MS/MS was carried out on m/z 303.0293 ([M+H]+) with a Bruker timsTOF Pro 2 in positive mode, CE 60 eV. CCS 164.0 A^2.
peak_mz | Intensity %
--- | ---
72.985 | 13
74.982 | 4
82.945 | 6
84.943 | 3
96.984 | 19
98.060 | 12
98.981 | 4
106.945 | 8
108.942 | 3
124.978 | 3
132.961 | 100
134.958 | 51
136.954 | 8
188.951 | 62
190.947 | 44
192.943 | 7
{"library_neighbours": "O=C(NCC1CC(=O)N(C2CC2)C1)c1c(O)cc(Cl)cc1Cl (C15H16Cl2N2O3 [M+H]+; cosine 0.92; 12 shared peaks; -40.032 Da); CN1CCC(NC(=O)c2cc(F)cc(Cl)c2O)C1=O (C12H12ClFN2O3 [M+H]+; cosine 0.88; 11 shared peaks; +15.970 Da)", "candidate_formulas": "C11H6N6O3S (-0.6 ppm), C12H12Cl2N2O3 (-1.6 ppm), C8H5ClF2N8O (-7.5 ppm), C9H3FN10S (-8.8 ppm); 76 CHNOPSFCl formulas within 10 ppm", "formula": "C12H12Cl2N2O3", "smiles": "NC(=O)CC1CN(C(=O)c2c(O)cc(Cl)cc2Cl)C1"}
